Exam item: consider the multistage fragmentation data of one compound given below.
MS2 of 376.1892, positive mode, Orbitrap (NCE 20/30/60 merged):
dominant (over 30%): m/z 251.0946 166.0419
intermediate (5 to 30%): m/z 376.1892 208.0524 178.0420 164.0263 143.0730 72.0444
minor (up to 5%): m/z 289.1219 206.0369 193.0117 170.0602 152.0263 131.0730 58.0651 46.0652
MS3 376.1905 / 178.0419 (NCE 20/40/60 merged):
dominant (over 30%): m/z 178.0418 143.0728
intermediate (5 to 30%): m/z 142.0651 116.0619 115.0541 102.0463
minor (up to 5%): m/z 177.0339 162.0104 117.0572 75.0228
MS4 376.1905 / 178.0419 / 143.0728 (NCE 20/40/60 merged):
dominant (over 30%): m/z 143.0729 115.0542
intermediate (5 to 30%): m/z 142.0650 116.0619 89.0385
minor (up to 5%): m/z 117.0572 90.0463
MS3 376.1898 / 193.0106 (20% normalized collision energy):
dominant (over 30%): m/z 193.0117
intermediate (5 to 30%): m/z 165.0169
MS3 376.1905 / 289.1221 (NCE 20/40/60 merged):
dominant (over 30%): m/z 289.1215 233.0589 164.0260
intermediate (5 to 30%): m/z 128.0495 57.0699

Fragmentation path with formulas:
C19H27ClN5O+, minus C9H18N4O gives C10H9ClN+, minus Cl gives C10H9N+
C19H27ClN5O+, minus C4H9NO gives C15H18ClN4+
ADDUCT: [M+H]+
FORMULA: C19H26ClN5O
SMILES: n1(CC(C)C)ncnc1CN1CC(CC(=O)N(C)C)c2cc(Cl)ccc21
